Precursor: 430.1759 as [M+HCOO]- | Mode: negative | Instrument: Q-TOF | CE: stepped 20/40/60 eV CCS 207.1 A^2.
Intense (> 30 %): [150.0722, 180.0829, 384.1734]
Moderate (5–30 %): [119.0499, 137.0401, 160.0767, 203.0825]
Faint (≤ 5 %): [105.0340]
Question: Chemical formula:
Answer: C21H24FN3O3
Question: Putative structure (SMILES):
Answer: O=C(NCc1ccnc(OCC2CC2)c1)N1CCOC(c2ccc(F)cc2)C1
